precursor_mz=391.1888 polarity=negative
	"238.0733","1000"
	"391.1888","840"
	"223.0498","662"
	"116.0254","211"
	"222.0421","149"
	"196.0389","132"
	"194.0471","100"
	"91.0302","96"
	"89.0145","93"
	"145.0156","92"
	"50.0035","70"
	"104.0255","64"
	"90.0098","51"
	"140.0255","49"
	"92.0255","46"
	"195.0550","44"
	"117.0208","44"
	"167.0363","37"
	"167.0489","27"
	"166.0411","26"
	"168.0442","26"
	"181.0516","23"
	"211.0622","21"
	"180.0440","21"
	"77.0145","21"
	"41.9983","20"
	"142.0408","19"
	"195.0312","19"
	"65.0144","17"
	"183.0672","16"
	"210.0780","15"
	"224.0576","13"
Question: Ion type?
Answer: [M-H]-
Question: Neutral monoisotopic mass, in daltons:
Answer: 392.1961
Question: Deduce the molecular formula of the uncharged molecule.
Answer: C21H24N6O2
Question: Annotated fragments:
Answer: 238.0733 C12H8N5O-; 223.0498 C11H5N5O-; 222.0421 C11H4N5O-
Question: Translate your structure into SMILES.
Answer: COC1C2CC3CN(C(=O)Nc4c(-c5cnn(C)c5)nc5ccccn45)C1C3C2
Question: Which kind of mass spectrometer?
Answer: Orbitrap ID-X, MSn scans merged into one pseudo-MS2
Question: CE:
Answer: merged NCE 20/40/60
